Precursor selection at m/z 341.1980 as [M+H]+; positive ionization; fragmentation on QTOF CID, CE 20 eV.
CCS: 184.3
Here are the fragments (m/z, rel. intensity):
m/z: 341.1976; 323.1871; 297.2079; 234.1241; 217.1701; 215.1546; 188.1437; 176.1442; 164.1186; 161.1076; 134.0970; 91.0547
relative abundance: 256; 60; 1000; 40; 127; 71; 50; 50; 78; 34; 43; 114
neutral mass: 340.1899
fragments: 323.1871 C19H23N4O+, 297.2079 C18H25N4+, 217.1701 C14H21N2+, 215.1546 C14H19N2+, 188.1437 C13H18N+, 176.1442 C12H18N+, 164.1186 C9H14N3+, 91.0547 C7H7+
diagnostic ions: 91.0547 = benzyl/tropylium
formula: C19H24N4O2
smiles: CCCC1CN(c2ccc(C(=O)O)nn2)CCN1Cc1ccccc1
